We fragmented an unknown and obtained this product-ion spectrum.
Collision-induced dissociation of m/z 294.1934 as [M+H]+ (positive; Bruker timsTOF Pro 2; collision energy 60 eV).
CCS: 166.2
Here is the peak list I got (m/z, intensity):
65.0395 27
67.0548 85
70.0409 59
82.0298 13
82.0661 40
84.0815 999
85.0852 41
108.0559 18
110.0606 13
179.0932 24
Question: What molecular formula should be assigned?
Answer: C14H23N5O2
Question: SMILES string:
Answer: n1cncn1C1CCCN(C(=O)NC(COC)C2CC2)C1
